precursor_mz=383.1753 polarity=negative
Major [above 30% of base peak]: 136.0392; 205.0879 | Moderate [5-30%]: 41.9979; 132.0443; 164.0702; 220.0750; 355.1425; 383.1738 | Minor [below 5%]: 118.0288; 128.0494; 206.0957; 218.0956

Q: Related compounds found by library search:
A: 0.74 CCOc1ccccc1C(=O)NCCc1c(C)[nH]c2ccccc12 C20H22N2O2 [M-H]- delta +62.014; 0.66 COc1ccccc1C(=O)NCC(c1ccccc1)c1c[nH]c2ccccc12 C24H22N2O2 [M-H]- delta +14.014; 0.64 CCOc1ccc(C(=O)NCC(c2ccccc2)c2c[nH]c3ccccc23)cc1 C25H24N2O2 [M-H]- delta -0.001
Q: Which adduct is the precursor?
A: [M-H]-
Q: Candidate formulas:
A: C12H29ClN8O2S (+0.8 ppm), C18H21FN8O (+0.9 ppm), C25H24N2O2 (-3.1 ppm), C17H31ClF2N2OS (+3.1 ppm); 41 CHNOPSFCl formulas within 5 ppm
Q: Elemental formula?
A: C25H24N2O2
Q: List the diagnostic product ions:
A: 41.9979 = cyanate
Q: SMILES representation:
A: [nH]1cc(C(CNC(=O)c2ccccc2OCC)c2ccccc2)c2ccccc12
Q: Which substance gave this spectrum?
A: 2-ethoxy-N-[2-(1H-indol-3-yl)-2-phenylethyl]benzamide
Q: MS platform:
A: Orbitrap ID-X
Q: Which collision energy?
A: NCE 30%
